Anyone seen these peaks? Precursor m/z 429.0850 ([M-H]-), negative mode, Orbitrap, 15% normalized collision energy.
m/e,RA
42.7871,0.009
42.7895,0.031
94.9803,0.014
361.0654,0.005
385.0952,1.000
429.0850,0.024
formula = C17H17F3N4O4S
smiles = Cc1[nH]nc(C(F)(F)F)c1Cc1sc2c(c1C(=O)O)c(=O)n(C)c(=O)n2C(C)C
